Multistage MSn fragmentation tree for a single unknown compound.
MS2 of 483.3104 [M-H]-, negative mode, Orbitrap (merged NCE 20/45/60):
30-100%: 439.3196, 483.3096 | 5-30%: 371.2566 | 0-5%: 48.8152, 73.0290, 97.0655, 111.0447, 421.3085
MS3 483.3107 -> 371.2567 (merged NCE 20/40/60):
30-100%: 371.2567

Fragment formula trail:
C30H43O5- -(C6H8O2)-> C24H35O3-
{"formula": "C30H44O5", "class": "Triterpenoids", "smiles": "CC(=CCCC(C(=O)O)C1CCC2(C)C3=C(CCC12C)C1(C)CCC(=O)C(C)(C)C1CC3)C(=O)O", "name": "(24E)-3-Oxolanosta-8,24-diene-21,26-dioic acid"}
